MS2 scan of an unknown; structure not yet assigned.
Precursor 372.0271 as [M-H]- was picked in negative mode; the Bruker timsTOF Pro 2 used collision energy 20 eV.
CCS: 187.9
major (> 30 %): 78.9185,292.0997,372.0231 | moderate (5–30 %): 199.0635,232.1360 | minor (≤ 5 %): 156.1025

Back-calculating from [M-H]-, 372.0271 + 1.0073 yields a neutral mass of 373.0344 Da.
Elemental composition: C15H20BrNO3S, -0.9 ppm, RDBE 6.
Fragment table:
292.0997 C15H18NO3S-, loss of hydrogen bromide (BrH)
156.1025 C8H14NO2-, loss of C7H5BrOS
78.9185 Br-, loss of C15H19NO3S; bromide
Fragment-to-structure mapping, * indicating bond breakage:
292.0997 *c1ccc(C(C)C(=O)N2CCCC(CCC(=O)O)C2)s1
156.1025 *N1CCCC(CCC(=O)O)C1
Formula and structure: C15H20BrNO3S; CC(C(=O)N1CCCC(CCC(=O)O)C1)c1ccc(Br)s1
